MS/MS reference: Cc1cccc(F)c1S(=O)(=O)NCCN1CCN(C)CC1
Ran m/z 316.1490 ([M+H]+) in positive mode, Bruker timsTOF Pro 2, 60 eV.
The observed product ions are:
major (30-100%) | 109.0456
moderate (5-30%) | 70.0656 83.0294 84.0813 97.0764 98.0845 113.1077 137.0525 173.0076
minor (0-5%) | 82.0654 83.0606 89.0394 111.0920 112.1002 127.1230
Collision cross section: 168.9
